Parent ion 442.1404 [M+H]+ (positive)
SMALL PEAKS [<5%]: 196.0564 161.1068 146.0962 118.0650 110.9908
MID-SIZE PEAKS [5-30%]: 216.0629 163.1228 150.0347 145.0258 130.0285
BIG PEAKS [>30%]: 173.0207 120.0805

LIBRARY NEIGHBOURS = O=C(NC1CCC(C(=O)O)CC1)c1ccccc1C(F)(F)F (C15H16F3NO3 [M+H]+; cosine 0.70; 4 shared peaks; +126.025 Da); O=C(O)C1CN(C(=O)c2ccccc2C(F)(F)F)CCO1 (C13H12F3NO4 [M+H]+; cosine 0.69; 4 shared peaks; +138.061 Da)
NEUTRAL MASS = 441.1334
CANDIDATE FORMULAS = C31H17F2N (+0.5 ppm), C20H22F3N3O3S (-0.6 ppm), C11H23ClF3N7O6 (-4.4 ppm), C12H24ClN9O5S (+4.9 ppm); 125 CHNOPSFCl formulas within 5 ppm
FORMULA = C20H22F3N3O3S
SMILES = O=C(NCCS(=O)(=O)N1CCN(c2ccccc2)CC1)c1ccccc1C(F)(F)F
INSTRUMENT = Orbitrap ID-X
COLLISION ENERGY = NCE 60
